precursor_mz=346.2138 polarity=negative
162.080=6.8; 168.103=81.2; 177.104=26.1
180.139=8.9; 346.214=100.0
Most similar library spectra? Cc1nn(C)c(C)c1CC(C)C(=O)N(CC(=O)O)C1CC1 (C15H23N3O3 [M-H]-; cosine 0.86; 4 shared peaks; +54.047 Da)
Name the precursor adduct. [M-H]-
Which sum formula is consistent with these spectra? C19H29N3O3
Present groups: carboxylic acid, amide, pyrrolidine, pyrazole
Proposed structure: Cc1nn(C)c(C)c1CC(C)C(=O)N1C(C(=O)O)CC2CCCCC21
Instrument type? Bruker timsTOF Pro 2
Energy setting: 20/40/60 eV combined
CCS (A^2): 186.5
